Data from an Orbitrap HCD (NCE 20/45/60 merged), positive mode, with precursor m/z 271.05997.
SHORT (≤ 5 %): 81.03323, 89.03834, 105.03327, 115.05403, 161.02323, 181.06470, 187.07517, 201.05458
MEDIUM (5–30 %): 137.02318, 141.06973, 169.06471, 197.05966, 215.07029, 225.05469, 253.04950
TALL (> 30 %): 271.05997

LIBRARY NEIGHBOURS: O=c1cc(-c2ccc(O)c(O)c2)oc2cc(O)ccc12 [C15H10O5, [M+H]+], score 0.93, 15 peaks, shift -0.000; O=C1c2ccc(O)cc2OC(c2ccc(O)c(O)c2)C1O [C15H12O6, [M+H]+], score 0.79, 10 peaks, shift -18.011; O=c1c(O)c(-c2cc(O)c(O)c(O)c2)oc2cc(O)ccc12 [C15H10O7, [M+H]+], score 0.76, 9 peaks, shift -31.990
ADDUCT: [M+H]+
CANDIDATE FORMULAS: C9H3FN10 (+0.3 ppm), C15H10O5 (-0.5 ppm), C10H10F4O4 (+4.3 ppm), C10H19ClO2S2 (+4.4 ppm); 21 CHNOPSFCl formulas within 5 ppm
FORMULA: C15H10O5
CLASS: Isoflavonoids
NP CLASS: Shikimates and Phenylpropanoids / Isoflavonoids / Isoflavones
SMILES: O=c1c(-c2ccc(O)c(O)c2)coc2cc(O)ccc12
NAME: 3',4',7-Trihydroxyisoflavone
MAIN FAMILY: Fabaceae
